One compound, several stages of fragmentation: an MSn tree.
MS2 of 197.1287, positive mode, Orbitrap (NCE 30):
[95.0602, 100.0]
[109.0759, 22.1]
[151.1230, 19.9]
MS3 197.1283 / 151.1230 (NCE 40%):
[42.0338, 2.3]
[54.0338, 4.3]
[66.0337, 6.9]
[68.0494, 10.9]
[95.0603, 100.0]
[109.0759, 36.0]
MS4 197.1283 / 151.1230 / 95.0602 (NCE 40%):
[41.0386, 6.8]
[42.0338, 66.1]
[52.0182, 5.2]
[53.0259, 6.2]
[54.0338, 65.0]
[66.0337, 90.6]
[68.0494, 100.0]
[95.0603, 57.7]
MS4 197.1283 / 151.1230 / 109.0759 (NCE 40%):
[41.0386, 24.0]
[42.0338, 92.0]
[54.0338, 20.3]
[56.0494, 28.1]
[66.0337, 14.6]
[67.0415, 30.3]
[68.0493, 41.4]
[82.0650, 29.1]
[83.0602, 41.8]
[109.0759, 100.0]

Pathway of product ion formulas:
C10H17N2O2+, minus CH2O2 gives C9H15N2+, minus C4H8 gives C5H7N2+
C10H17N2O2+, minus CH2O2 gives C9H15N2+, minus C3H6 gives C6H9N2+
{"adduct": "[M+H]+", "formula": "C10H16N2O2", "smiles": "CC(C)(C)Cc1cn[nH]c1CC(=O)O"}
